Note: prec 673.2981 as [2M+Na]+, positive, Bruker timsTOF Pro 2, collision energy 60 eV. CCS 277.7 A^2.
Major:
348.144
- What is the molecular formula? C17H19N5O2
